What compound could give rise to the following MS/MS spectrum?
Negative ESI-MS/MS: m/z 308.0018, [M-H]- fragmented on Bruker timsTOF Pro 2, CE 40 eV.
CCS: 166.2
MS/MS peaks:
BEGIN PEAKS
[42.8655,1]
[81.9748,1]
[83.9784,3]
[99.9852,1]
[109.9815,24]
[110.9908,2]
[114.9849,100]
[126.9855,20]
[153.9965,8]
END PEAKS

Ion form [M-H]-; neutral M computed as 308.0018 + 1.0073 = 309.0091.
formula_candidates=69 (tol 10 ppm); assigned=C11H8ClN5O2S; error=+1.1 ppm; rdbe=10
Peak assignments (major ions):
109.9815 C3N3S-, loss of C8H7ClN2O2
83.9784 C2N2S-, loss of C9H7ClN3O2
Substructures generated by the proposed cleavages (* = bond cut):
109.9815 *CSc1nnc(*)[nH]1
Answer: C11H8ClN5O2S, Oc1nnc(SCc2nnc(-c3cccc(Cl)c3)o2)[nH]1
